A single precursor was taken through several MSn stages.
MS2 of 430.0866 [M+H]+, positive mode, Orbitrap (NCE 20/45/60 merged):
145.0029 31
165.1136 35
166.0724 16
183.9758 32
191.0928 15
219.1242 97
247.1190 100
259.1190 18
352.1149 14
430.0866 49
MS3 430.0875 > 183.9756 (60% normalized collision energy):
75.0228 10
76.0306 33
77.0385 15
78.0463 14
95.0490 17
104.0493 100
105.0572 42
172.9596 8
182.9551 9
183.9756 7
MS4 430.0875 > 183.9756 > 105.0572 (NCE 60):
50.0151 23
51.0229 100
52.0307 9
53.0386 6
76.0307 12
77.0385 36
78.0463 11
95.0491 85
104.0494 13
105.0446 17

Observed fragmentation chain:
C19H21BrN5O2+ -(C12H14N4O2)-> C7H7BrN+ -(Br)-> C7H7N+
1. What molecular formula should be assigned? C19H20BrN5O2
2. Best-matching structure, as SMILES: O=C(Nc1cncnc1N1CCCC1)C1CC(=O)N(c2cccc(Br)c2)C1
